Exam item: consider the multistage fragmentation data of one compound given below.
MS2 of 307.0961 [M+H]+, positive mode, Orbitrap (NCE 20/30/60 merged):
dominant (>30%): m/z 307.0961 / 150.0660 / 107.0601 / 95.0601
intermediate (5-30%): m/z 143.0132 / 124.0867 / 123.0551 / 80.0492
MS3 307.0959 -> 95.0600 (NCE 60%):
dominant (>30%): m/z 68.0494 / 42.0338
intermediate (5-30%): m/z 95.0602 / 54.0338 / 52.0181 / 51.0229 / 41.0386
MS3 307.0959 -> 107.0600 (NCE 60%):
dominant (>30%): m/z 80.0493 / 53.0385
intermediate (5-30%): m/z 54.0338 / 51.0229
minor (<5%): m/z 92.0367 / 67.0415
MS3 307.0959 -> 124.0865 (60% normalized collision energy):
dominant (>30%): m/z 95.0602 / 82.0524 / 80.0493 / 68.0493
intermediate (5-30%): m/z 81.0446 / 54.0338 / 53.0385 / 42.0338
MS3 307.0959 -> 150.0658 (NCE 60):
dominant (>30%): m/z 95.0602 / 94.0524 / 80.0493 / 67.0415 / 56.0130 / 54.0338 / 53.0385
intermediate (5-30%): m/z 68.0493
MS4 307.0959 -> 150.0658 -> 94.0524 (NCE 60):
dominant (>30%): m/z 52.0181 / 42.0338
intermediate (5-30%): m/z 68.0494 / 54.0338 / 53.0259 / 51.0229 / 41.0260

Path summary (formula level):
C14H16ClN4O2+ -(C9H9ClN2O2)-> C5H7N2+
C14H16ClN4O2+ -(C8H9ClN2O2)-> C6H7N2+
C14H16ClN4O2+ -(C8H6ClNO2)-> C6H10N3+
C14H16ClN4O2+ -(C7H8ClNO)-> C7H8N3O+ -(C2H2NO)-> C5H6N2+
1. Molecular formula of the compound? C14H15ClN4O2
2. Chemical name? N-(5-CHLORO-2-METHOXYPHENYL)-1H,4H,5H,6H,7H-IMIDAZO[4,5-C]PYRIDINE-5-CARBOXAMIDE
3. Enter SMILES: COc1ccc(Cl)cc1NC(=O)N1CCc2nc[nH]c2C1
